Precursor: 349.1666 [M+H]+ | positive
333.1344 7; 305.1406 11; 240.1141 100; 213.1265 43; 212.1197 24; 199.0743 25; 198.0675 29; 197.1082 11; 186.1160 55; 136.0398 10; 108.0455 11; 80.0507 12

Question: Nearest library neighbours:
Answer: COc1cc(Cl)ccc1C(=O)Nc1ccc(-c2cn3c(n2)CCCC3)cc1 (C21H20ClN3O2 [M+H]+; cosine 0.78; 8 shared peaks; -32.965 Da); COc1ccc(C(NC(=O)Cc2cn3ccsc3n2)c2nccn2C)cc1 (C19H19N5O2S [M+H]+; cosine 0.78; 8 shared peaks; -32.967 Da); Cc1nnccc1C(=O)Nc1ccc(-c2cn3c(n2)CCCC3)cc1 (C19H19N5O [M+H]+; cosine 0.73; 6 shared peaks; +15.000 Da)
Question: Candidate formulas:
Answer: C20H20N4O2 (+2.0 ppm), C12H24F4N4OS (-3.9 ppm), C10H26FN4O6P (+5.5 ppm); 63 CHNOPSFCl formulas within 10 ppm
Question: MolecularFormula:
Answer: C20H20N4O2
Question: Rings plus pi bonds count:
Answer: 13
Question: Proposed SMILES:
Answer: Cn1ccc(C(=O)Nc2cccc(-c3cn4c(n3)CCCC4)c2)cc1=O
Question: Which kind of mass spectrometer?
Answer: Bruker timsTOF Pro 2
Question: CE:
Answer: 60 eV
Question: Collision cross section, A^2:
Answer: 182.4
